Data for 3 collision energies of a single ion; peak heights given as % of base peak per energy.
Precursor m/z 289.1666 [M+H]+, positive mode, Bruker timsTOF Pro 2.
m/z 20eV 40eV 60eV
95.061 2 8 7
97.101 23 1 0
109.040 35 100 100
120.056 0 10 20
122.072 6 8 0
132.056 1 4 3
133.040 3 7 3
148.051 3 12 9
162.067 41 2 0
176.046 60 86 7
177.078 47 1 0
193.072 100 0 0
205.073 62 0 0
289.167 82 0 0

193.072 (C8H9N4O2+) is most intense at low collision energy but is overtaken by 109.040 (C5H5N2O+) at high collision energy.
Which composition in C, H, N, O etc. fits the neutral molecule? C15H20N4O2. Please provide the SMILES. c1c(C(=O)NCC2CC2C(C)C)noc1-c1ccn(C)n1.
